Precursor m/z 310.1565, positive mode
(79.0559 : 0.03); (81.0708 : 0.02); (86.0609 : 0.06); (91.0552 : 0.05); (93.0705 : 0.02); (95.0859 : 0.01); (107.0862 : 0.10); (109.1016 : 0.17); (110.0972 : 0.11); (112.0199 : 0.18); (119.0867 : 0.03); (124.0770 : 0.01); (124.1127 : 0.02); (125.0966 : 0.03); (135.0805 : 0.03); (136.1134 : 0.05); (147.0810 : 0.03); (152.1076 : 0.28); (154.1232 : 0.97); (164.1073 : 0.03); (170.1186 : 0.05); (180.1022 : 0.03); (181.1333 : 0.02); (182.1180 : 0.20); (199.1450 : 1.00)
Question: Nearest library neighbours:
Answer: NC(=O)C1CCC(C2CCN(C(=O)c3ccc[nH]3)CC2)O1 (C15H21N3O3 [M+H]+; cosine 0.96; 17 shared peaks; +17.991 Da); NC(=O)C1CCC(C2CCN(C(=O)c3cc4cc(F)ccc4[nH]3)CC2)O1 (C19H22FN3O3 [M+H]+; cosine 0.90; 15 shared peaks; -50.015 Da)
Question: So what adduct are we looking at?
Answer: [M+H]+
Question: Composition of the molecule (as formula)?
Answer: C15H20FN3O3
Question: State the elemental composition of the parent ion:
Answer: C15H21FN3O3+
Question: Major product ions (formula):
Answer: 199.1450 C10H19N2O2+, 182.1180 C10H16NO2+, 154.1232 C9H16NO+, 112.0199 C5H3FNO+, 109.1016 C8H13+
Question: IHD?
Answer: 7
Question: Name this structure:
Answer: (2R,5S)-5-[1-(4-fluoro-1H-pyrrole-2-carbonyl)piperidin-4-yl]oxolane-2-carboxamide
Question: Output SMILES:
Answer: NC(=O)C1CCC(C2CCN(C(=O)c3cc(F)c[nH]3)CC2)O1
Question: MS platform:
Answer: Bruker timsTOF Pro 2
Question: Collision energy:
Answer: 40 eV
Question: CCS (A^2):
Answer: 165.3
